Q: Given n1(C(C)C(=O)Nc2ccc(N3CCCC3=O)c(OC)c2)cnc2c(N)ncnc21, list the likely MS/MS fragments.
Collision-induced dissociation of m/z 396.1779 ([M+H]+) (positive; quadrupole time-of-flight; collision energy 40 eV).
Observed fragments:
intense (30-100%): 136.0626 162.0782
moderate (5-30%): 190.0739 207.1137 233.1293 246.1006 261.1243 396.1786
faint (0-5%): 145.0516 191.0822 192.0898 205.0979
